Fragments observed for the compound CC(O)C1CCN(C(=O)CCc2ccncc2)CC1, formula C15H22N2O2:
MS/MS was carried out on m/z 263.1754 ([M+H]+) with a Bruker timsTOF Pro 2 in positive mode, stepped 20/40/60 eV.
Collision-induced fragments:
77.0389:65[C6H5+] 78.0342:43[C5H4N+] 79.0543:28[C6H7+] 93.0579:22[C6H7N+] 106.0658:999[C7H8N+] 112.1130:47[C7H14N+] 130.1236:41[C7H16NO+] 134.0608:49[C8H8NO+] 245.1651:53[C15H21N2O+] 263.1760:781[C15H23N2O2+]
